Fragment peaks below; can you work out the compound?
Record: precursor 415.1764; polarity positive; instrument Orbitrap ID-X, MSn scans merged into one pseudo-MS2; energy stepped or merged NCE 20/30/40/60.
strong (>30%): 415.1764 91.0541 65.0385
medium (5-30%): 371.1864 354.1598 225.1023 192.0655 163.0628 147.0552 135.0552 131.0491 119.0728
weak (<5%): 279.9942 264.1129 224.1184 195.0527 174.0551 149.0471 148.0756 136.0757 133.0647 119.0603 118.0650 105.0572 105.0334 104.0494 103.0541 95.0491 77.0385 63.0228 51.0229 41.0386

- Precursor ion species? [M+H]+
- What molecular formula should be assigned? C24H22N4O3
- Substructures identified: amide; carbamate; benzene ring; pyridine
- SMILES: CC(NC(=O)OCc1ccccc1)c1ccc(C(=O)Nc2ccnc3[nH]ccc23)cc1
